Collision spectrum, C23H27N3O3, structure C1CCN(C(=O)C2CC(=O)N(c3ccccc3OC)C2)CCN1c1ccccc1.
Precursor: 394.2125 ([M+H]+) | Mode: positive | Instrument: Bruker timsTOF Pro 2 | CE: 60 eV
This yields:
strong (>30%): 120.045 [C7H6NO+] 121.052 [C7H7NO+] 136.076 [C8H10NO+]
medium (5-30%): 91.055 [C7H7+] 93.058 [C6H7N+] 106.066 [C7H8N+]
weak (<5%): 77.039 [C6H5+] 79.055 [C6H7+] 108.081 [C7H10N+] 118.066 [C8H8N+] 130.065 [C9H8N+] 132.081 [C9H10N+]
Ion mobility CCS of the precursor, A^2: 188.3
